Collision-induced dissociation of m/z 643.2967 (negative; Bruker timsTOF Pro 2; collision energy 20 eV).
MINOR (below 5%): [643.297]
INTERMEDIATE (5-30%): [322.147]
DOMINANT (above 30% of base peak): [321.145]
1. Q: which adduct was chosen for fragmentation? [2M-H]-
2. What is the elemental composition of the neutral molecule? C16H22N2O5
3. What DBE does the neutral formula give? 7
